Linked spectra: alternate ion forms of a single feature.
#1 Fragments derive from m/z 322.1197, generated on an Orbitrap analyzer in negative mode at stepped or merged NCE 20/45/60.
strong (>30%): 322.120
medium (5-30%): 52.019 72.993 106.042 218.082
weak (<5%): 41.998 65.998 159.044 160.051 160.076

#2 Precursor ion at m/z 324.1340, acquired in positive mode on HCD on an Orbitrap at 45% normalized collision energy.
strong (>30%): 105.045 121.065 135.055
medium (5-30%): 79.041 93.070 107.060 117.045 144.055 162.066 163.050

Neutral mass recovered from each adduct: 323.1270 from 322.1197 as [M-H]-, 323.1267 from 324.1340 as [M+H]+.
Neutral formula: C18H17N3O3. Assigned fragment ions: from the [M-H]- precursor, 52.019 C3H2N-. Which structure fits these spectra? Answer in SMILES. COc1ccccc1CCC(=O)Nc1cc(-c2cccnc2)no1. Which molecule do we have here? 3-(2-METHOXYPHENYL)-N-[3-(PYRIDIN-3-YL)-1,2-OXAZOL-5-YL]PROPANAMIDE.
